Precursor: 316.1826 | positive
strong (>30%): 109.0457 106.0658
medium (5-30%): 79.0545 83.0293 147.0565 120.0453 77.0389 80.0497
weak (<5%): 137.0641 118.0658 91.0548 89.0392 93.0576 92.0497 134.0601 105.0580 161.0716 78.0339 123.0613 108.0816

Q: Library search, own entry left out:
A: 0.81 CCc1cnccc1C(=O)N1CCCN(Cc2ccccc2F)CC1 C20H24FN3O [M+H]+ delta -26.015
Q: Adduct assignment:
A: [M+H]+
Q: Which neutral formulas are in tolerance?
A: C9H25N5O7 (-0.2 ppm), C15H23F2N3O2 (-1.6 ppm), C18H22FN3O (+2.0 ppm), C10H21N9O3 (-4.5 ppm), C13H22F5N3 (+6.1 ppm); 22 CHNOPSFCl formulas within 10 ppm
Q: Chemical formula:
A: C18H22FN3O
Q: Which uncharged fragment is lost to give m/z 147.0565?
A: C10H16FN
Q: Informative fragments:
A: 109.0457 = fluorobenzyl, 77.0389 = phenyl
Q: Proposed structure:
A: CN(C)Cc1ccc(CNC(=O)c2[nH]ccc2C2CC2)cc1F
Q: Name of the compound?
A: 3-cyclopropyl-N-({4-[(dimethylamino)methyl]-3-fluorophenyl}methyl)-1H-pyrrole-2-carboxamide
Q: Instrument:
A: Bruker timsTOF Pro 2
Q: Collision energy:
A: 60 eV
Q: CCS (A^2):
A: 185.4
